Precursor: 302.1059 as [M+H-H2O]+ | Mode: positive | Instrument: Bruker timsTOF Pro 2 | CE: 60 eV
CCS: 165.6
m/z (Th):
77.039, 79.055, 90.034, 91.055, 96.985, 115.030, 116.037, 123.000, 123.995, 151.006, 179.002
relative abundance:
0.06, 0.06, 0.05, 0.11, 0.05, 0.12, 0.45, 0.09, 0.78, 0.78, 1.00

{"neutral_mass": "319.1088", "formula": "C16H18ClN3O2", "smiles": "O=C(NCC1(C2(O)CCC2)CC1)c1cnn2cccc(Cl)c12"}
